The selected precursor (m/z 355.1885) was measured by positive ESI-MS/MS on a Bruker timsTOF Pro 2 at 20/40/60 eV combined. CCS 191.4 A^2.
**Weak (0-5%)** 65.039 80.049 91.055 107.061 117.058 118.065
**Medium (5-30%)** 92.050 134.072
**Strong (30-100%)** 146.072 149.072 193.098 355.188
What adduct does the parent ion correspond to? [M+H]+
Enter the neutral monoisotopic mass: 354.1804
Main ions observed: 193.098 C10H13N2O2+; 149.072 C8H9N2O+; 146.072 C8H8N3+; 134.072 C7H8N3+; 107.061 C6H7N2+; 92.050 C6H6N+
For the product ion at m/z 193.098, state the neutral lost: C8H10N4
Give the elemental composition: C18H22N6O2
RDB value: 11
Groups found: amide; pyridine; pyrazole
Predicted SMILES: Cc1ccc2nnc(CNC(=O)c3nn(C)c4c3CC(C)OC4C)n2c1
